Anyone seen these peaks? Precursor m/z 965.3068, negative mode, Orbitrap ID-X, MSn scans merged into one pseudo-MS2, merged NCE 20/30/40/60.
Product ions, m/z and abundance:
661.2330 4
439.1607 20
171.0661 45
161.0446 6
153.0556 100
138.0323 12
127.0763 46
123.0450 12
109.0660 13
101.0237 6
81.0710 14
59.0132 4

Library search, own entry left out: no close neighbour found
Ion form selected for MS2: [M+Cl]-
Which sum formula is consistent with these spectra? C42H58O23
What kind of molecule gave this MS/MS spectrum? Organic oxygen compounds / Organooxygen compounds
Contained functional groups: ester, alcohol, glycoside, benzene ring
Known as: Gymnoside III
Candidate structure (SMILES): CC(=O)OCC1OC(OC(CC(=O)OCc2ccc(OC3OC(CO)C(O)C(O)C3O)cc2)(CC(C)C)C(=O)OCc2ccc(OC3OC(CO)C(O)C(O)C3O)cc2)C(O)C(O)C1O
